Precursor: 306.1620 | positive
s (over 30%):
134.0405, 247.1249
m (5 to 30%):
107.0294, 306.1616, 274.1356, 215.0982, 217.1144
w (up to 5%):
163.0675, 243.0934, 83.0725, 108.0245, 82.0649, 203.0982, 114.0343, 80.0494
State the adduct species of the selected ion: [M+H]+
What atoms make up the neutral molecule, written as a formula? C16H20FN3O2
Putative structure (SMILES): CNC(=O)C1(COC)CCCN1Cc1cccc(C#N)c1F
Which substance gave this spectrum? 1-[(3-cyano-2-fluorophenyl)methyl]-2-(methoxymethyl)-N-methylpyrrolidine-2-carboxamide
Which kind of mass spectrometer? Bruker timsTOF Pro 2
Energy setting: stepped 20/40/60 eV
CCS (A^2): 172.2
